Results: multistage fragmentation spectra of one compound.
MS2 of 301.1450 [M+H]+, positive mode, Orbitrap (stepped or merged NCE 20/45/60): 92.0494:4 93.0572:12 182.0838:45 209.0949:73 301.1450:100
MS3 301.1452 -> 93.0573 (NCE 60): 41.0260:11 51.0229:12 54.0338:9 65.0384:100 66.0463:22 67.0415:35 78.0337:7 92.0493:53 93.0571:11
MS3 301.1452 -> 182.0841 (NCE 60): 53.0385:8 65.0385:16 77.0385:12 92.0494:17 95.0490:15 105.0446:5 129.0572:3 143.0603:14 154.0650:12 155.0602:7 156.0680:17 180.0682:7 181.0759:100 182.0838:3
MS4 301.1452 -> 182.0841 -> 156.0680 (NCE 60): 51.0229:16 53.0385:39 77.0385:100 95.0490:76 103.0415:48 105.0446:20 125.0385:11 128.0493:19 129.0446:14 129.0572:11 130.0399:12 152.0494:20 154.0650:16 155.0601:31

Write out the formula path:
C19H17N4+ -(C13H10N3)-> C6H7N+
C19H17N4+ -(C7H7N2)-> C12H10N2+ -(C2H2)-> C10H8N2+
Chemical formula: C19H16N4
Connectivity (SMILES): c1cncc(CNc2cccc(-c3nc4ccccc4[nH]3)c2)c1
